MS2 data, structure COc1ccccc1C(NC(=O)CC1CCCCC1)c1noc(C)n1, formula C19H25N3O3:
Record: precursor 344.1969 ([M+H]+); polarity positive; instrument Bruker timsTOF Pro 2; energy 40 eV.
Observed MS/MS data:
Mass	Relative intensity
107.050	100
136.076	11
203.081	10
161.071	7
97.102	6
77.039	4
112.051	4
79.054	3
